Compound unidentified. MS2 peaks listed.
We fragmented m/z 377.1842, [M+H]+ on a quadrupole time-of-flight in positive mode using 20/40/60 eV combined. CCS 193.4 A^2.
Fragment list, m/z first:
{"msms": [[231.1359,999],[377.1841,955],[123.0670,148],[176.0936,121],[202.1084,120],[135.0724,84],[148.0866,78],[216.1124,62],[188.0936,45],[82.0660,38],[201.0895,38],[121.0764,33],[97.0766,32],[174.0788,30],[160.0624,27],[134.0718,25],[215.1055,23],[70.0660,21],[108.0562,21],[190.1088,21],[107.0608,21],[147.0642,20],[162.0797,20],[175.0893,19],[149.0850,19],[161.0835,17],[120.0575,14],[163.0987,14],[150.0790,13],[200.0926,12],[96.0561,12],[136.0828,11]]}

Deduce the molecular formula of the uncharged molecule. C19H20N8O. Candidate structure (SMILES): Cc1nc2cncc(N3CCN(Cc4nc5ccccc5c(=O)[nH]4)CC3)n2n1.
